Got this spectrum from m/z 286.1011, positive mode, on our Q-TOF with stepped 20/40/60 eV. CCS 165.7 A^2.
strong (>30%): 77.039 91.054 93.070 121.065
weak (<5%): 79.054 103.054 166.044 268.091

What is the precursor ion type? [M+H]+. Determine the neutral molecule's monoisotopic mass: 285.0936. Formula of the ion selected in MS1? C15H16N3OS+. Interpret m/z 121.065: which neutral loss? C7H7N3S. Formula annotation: C15H15N3OS. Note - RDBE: 10. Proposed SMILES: Cc1nnc(SCc2ccc(CO)cc2)c(C#N)c1C.
